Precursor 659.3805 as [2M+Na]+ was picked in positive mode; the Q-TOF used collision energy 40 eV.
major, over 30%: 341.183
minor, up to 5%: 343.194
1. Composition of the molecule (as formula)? C18H26N2O3
2. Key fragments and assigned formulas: 341.183 C18H26N2NaO3+
